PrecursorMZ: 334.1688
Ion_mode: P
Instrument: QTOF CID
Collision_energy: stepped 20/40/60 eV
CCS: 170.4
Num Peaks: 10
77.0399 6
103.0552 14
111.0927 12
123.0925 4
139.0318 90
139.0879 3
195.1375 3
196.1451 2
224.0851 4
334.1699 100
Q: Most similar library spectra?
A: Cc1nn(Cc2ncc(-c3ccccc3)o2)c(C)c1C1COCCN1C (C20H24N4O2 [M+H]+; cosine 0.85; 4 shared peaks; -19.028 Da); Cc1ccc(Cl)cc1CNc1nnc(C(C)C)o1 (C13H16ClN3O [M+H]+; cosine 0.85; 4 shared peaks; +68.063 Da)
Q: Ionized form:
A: [M+H]+
Q: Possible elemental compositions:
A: C15H25ClFN3O2 (-1.2 ppm), C18H24ClN3O (+2.2 ppm), C16H28FNOS2 (+5.7 ppm), C13H24FN5O2S (-5.9 ppm), C14H28N3O2PS (-7.4 ppm); 35 CHNOPSFCl formulas within 10 ppm
Q: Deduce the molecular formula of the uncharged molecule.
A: C18H24ClN3O
Q: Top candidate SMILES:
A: C(NC1CCOC1c1c(C)nn(C)c1C)c1ccc(C)c(Cl)c1
